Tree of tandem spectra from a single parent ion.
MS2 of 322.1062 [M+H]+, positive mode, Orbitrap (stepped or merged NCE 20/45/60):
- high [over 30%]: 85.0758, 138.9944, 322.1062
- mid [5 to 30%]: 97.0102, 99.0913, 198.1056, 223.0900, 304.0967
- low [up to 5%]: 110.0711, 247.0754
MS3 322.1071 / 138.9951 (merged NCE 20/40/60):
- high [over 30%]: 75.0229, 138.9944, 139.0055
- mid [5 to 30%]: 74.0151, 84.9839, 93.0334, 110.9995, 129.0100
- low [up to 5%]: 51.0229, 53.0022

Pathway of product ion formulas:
C14H17ClN5O2+, minus C7H13N5O gives C7H4ClO+
1. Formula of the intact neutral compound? C14H16ClN5O2
2. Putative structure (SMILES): COc1nc(CNC(=O)c2ccccc2Cl)nc(N(C)C)n1
